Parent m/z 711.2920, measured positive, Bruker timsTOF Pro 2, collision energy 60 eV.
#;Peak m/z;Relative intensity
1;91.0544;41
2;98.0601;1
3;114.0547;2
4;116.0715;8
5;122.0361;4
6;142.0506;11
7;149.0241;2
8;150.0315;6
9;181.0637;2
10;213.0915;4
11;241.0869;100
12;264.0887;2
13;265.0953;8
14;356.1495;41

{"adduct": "[2M+H]+", "formula": "C20H21NO5", "fragments": "356.1495 C20H22NO5+; 241.0869 C15H13O3+; 142.0506 C6H8NO3+; 116.0715 C5H10NO2+; 91.0544 C7H7+", "diagnostic_ions": "91.0544 = benzyl/tropylium", "smiles": "COc1cc(C(=O)N2CCC(C(=O)O)C2)ccc1OCc1ccccc1"}
